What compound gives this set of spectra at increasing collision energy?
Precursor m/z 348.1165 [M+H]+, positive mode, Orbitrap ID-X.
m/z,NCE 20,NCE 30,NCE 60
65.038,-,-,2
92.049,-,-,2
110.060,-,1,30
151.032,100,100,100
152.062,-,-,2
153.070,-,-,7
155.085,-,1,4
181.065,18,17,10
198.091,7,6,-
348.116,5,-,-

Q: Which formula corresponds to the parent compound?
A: C20H17N3OS
Q: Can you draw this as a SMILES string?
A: Cc1ccnc(NC(=S)NC(=O)c2ccc(-c3ccccc3)cc2)c1
